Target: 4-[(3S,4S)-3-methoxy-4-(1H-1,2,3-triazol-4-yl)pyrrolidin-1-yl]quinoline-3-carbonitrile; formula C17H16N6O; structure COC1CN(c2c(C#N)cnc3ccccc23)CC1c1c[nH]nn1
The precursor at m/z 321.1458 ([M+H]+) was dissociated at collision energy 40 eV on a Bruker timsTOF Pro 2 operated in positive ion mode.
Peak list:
[168.069, 39] C11H8N2+; [170.072, 39] C10H8N3+; [180.058, 14]; [181.066, 22]; [182.072, 100] C11H8N3+; [194.073, 40] C12H8N3+; [196.085, 26]; [211.075, 21]; [220.088, 29] C14H10N3+; [226.098, 21] C13H12N3O+; [234.103, 25] C15H12N3+
CCS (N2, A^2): 177.0
